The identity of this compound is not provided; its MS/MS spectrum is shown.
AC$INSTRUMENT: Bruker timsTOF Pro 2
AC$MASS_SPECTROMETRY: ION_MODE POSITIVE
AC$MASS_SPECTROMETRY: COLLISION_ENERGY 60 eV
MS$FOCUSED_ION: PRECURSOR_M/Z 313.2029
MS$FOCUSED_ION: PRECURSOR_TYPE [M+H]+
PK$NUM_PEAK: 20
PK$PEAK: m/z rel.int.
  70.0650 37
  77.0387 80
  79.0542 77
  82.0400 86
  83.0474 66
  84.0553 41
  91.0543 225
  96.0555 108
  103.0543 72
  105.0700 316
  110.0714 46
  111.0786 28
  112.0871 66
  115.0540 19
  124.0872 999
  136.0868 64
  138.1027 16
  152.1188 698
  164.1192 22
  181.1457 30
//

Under [M+H]+, neutral M equals 313.2029 - 1.0073 = 312.1956 Da.
Of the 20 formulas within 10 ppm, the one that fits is C18H24N4O (+2.0 ppm, RDBE 9).
Peak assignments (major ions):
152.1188 C8H14N3+, loss of C10H11NO
124.0872 C6H10N3+, loss of C12H15NO
105.0700 C8H9+, loss of C10H16N4O
96.0555 C4H6N3+, loss of C14H19NO
91.0543 C7H7+, loss of C11H18N4O; benzyl/tropylium
Fragments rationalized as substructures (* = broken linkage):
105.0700 *CCc1ccccc1
96.0555 *c1nncn1CC
91.0543 *Cc1ccccc1
The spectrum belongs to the C18H24N4O compound CCn1cnnc1C1CCCN(C(=O)CCc2ccccc2)C1.
